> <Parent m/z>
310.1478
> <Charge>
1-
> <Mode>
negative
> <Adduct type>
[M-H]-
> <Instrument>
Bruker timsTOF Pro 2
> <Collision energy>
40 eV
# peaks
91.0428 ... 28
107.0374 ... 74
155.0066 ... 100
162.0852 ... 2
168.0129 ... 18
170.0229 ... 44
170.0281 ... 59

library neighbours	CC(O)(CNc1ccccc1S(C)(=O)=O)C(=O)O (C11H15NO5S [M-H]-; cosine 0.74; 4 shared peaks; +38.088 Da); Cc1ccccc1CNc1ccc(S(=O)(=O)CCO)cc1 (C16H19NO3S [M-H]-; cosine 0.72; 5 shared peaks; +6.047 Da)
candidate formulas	C16H25NO3S (-1.4 ppm), C13H23F2NO5 (+2.1 ppm), C16H22FNO4 (+5.8 ppm), C12H21N7OS (+7.2 ppm), C12H24F2N3O2P (-7.5 ppm); 25 CHNOPSFCl formulas within 10 ppm
formula	C16H25NO3S
precursor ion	C16H24NO3S-
smiles	CS(=O)(=O)c1ccc(NCCCC2CCCCC2O)cc1
